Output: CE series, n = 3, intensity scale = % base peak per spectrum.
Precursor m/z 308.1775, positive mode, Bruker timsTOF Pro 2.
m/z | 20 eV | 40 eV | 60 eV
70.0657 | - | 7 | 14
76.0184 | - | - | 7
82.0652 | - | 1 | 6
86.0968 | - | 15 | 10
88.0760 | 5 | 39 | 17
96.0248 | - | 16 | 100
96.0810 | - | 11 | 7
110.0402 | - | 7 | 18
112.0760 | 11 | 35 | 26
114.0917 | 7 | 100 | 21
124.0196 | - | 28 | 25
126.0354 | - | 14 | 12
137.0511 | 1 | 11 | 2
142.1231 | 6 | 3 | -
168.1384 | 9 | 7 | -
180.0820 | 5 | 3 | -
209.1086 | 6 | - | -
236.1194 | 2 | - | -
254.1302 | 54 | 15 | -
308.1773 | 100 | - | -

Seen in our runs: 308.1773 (C16H23FN3O2+) tops the low-energy scan, 96.0248 (C5H3FN+) tops the high-energy scan.
ADDUCT	[M+H]+
FORMULA	C16H22FN3O2
SMILES	N1(C)CCOC(CN(CC2CC2)C(=O)c2ccc(F)cn2)C1
